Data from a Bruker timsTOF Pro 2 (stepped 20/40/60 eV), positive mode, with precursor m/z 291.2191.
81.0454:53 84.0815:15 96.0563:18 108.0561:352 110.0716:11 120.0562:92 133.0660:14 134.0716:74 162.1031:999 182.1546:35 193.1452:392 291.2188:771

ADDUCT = [M+H]+
FORMULA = C16H26N4O
PRECURSOR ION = C16H27N4O+
GROUPS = amide; pyrrolidine
SMILES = CCC(C)CC(=O)N(C)CC1CCCN1c1cccnn1
NAME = N,3-dimethyl-N-{[1-(pyridazin-3-yl)pyrrolidin-2-yl]methyl}pentanamide
